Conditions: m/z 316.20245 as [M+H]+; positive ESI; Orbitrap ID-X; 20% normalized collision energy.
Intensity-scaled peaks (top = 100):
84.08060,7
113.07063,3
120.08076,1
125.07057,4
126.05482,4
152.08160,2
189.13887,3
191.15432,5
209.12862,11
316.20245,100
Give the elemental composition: C18H25N3O2. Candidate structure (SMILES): O=C1CC(C(=O)N2CCC(N(C)c3ccccc3)CC2)CCN1.
